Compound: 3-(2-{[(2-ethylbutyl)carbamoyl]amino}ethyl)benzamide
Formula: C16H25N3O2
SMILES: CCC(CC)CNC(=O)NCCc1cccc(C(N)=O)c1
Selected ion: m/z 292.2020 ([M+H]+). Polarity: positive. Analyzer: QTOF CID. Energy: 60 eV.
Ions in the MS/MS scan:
large (>30%): [77.0393 / 91.0548 / 103.0549]
medium (5-30%): [79.0543 / 102.0464 / 105.0703 / 117.0576 / 118.0655 / 130.0657 / 131.0498]
small (<5%): [89.0399 / 90.0471 / 100.1123 / 115.0539 / 120.0816 / 128.0493 / 146.0611]
